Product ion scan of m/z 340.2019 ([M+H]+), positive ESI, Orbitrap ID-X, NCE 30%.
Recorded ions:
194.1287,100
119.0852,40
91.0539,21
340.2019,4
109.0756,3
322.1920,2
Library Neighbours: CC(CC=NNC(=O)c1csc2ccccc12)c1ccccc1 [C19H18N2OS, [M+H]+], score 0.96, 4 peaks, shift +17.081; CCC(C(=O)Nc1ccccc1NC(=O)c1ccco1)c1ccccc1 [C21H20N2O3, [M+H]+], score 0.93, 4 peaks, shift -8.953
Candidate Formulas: C20H25N3O2 (-0.2 ppm), C15H26ClN7 (+2.4 ppm), C15H25F4N3O (+3.7 ppm); 13 CHNOPSFCl formulas within 5 ppm
Formula: C20H25N3O2
Fragments: 194.1287 C10H16N3O+; 119.0852 C9H11+; 91.0539 C7H7+
Smiles: CCC(C(=O)N1CCC(c2nnc(C3CC3)o2)CC1)c1ccccc1
